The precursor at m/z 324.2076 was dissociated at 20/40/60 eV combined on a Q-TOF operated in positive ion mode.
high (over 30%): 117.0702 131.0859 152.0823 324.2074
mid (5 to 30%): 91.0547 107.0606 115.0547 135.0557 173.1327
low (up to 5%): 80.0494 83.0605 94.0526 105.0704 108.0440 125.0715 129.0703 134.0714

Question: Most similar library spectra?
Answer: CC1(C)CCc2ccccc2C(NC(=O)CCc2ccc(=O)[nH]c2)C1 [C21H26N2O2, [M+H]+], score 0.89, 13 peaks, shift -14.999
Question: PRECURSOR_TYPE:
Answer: [M+H]+
Question: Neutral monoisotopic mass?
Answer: 323.1998
Question: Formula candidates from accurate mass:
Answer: C12H27ClFN7 (+0.8 ppm), C20H25N3O (+1.7 ppm), C19H30ClNO (-3.9 ppm), C13H30N3O4P (+9.1 ppm); 16 CHNOPSFCl formulas within 10 ppm
Question: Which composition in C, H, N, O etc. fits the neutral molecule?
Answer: C20H25N3O
Question: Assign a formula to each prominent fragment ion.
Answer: 173.1327 C13H17+; 152.0823 C7H10N3O+; 135.0557 C7H7N2O+; 131.0859 C10H11+; 117.0702 C9H9+; 115.0547 C9H7+; 107.0606 C6H7N2+; 91.0547 C7H7+
Question: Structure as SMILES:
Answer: CC1(C)CCc2ccccc2C(NC(=O)CCc2cncnc2)C1
